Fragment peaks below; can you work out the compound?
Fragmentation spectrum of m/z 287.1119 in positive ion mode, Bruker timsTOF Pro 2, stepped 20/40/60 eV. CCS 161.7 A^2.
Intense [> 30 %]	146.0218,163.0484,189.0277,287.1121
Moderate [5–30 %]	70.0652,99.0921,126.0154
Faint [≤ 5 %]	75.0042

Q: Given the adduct [M+H]+, what is the neutral mass? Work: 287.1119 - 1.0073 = 286.1046 Da.
Mass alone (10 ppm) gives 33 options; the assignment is C12H13F3N4O, error +1.7 ppm, RDBE 7.
Interpretation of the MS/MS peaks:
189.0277 C7H4F3N2O+, loss of C5H10N2
163.0484 C6H6F3N2+, loss of C6H8N2O
146.0218 C6H3F3N+, loss of C6H11N3O
126.0154 C6H2F2N+, loss of C6H12FN3O
99.0921 C5H11N2+, loss of C7H3F3N2O
70.0652 C4H8N+, loss of C8H6F3N3O
Substructure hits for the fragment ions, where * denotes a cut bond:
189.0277 *C(=O)Nc1cc(C(F)(F)F)ccn1
163.0484 *Nc1cc(C(F)(F)F)ccn1
146.0218 *c1cc(C(F)(F)F)ccn1
99.0921 *NCC(C)(C)C#N
Output: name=3-(2-cyano-2,2-dimethylethyl)-1-[4-(trifluoromethyl)pyridin-2-yl]urea; formula=C12H13F3N4O; smiles=CC(C)(C#N)CNC(=O)Nc1cc(C(F)(F)F)ccn1
Isomers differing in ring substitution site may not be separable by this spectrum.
